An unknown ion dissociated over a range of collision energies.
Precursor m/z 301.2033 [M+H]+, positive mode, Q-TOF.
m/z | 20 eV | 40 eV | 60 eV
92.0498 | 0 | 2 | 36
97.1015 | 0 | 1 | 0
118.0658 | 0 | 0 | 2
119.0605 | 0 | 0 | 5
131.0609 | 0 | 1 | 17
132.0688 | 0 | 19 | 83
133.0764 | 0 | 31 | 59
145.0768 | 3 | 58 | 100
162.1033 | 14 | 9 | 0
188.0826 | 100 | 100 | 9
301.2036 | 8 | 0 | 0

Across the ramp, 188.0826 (C10H10N3O+) is the base peak at the low end and 145.0768 (C9H9N2+) at the high end.
- Top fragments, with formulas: 188.0826 C10H10N3O+, 162.1033 C9H12N3+, 145.0768 C9H9N2+, 133.0764 C8H9N2+, 132.0688 C8H8N2+, 131.0609 C8H7N2+, 92.0498 C6H6N+
- Elemental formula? C17H24N4O
- Identify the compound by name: 3-[2-(1H-1,3-benzodiazol-2-yl)ethyl]-1-(2-methylcyclohexyl)urea
- Propose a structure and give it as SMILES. C1CCCC(NC(=O)NCCc2nc3ccccc3[nH]2)C1C
